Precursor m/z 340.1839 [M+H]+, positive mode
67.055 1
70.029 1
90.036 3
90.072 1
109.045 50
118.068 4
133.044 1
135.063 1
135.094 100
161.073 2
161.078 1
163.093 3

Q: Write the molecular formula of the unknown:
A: C17H23F2N3O2
Q: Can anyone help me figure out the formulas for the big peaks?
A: 135.094 C5H12FN2O+, 118.068 C5H9FNO+, 109.045 C7H6F+
Q: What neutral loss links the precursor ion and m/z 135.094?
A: C12H12FNO
Q: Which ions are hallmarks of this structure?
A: 109.045 = fluorobenzyl
Q: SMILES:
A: CC(NC(=O)NCC1(c2ccc(F)cc2)CCC1)C(=O)NCCF
Q: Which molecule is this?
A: N-(2-fluoroethyl)-2-[({[1-(4-fluorophenyl)cyclobutyl]methyl}carbamoyl)amino]propanamide
Q: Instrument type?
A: Bruker timsTOF Pro 2
Q: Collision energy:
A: 40 eV
Q: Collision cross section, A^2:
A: 173.2
